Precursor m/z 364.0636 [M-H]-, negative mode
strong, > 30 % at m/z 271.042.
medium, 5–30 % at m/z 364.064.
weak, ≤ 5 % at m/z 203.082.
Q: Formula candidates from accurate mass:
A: C11H15N3O11 (+0.6 ppm), C17H17Cl2N3O2 (+3.0 ppm), C10H13ClF5N5O2 (+8.4 ppm), C24H12FNS (+9.4 ppm), C11H20N5O3PS2 (-10.0 ppm); 131 CHNOPSFCl formulas within 10 ppm
Q: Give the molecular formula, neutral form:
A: C17H17Cl2N3O2
Q: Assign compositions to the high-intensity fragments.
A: 271.042 C12H13Cl2N2O-
Q: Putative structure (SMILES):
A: c1c(Cl)ccc(NC(=O)C2CCCCN2C(=O)c2cc[nH]c2)c1Cl
Q: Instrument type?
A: Bruker timsTOF Pro 2
Q: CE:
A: 20 eV
Q: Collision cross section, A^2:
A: 185.0
